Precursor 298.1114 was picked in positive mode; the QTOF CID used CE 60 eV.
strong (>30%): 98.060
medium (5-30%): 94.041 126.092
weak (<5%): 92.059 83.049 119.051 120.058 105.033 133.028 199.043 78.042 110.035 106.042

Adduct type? [M+H]+
Formula: C14H19NO4S
What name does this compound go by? N-[2-(4-methanesulfonylphenoxy)ethyl]cyclobutanecarboxamide
2D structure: c1(OCCNC(=O)C2CCC2)ccc(S(C)(=O)=O)cc1
